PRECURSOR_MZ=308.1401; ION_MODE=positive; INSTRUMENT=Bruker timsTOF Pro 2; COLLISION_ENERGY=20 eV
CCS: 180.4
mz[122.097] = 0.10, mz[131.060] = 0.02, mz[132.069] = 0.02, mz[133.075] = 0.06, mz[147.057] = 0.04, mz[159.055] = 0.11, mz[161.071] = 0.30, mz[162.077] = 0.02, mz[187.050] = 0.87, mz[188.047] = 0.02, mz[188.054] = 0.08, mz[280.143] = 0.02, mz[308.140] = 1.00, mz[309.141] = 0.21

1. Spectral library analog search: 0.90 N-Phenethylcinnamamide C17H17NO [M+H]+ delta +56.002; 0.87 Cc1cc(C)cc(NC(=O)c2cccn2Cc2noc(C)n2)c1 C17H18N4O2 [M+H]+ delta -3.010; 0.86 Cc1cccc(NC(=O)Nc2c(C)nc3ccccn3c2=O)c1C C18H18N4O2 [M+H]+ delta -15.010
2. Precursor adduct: [M+H]+
3. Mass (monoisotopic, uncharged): 307.1321
4. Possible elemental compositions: C15H18FN3O3 (-1.3 ppm), C18H17N3O2 (+2.4 ppm), C10H18F5N3O2 (+2.9 ppm), C13H17F4N3O (+6.7 ppm), C11H14FN9O (+7.5 ppm); 30 CHNOPSFCl formulas within 10 ppm
5. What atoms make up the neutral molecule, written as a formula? C18H17N3O2
6. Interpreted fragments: 187.050 C10H7N2O2+; 161.071 C9H9N2O+; 159.055 C9H7N2O+; 147.057 C8H7N2O+; 133.075 C8H9N2+; 122.097 C8H12N+
7. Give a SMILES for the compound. Cc1cc(C)cc(NC(=O)Cn2c(=O)cnc3ccccc32)c1
